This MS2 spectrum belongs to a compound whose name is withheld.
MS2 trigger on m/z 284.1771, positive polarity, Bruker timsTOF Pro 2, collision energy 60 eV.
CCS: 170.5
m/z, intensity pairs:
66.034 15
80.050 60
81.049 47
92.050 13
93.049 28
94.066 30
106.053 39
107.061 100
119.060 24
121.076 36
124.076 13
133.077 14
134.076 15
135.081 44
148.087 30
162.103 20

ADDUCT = [M+H]+
NEUTRAL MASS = 283.1696
PRECURSOR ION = C14H23FN3O2+
FORMULA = C14H22FN3O2
RDBE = 5
SMILES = CCOCc1nc(C)cc(N2CCOC(CCF)C2)n1
